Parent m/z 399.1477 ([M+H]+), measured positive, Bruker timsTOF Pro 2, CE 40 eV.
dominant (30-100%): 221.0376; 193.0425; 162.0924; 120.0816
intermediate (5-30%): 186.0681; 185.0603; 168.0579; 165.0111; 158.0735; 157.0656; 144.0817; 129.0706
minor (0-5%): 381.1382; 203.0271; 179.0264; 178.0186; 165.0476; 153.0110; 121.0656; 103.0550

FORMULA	C22H23ClN2O3
FRAGMENTS	193.0425 C11H10ClO+; 185.0603 C12H9O2+; 165.0111 C9H6ClO+; 162.0924 C10H12NO+; 157.0656 C11H9O+; 144.0817 C10H10N+; 129.0706 C10H9+; 120.0816 C8H10N+
RDBE	12
SMILES	CC(=O)Nc1ccc(CCNC(=O)C2CC23CCOc2ccc(Cl)cc23)cc1
